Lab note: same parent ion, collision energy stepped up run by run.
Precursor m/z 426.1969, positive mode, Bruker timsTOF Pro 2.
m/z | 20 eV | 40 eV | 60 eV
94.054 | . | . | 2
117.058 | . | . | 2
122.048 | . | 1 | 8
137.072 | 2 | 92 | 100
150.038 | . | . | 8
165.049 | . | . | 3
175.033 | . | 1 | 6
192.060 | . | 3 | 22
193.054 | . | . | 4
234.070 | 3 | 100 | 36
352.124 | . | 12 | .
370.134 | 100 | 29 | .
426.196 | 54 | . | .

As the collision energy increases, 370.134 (C18H20N5O2S+) gives way to 137.072 (C7H9N2O+) as the dominant ion.
By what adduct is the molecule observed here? [M+H]+
Determine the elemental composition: C22H27N5O2S
Assigned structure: CC(=O)Nc1ccc(-c2csc(NC(=O)c3cc(C(C)C)n(C(C)(C)C)n3)n2)cc1
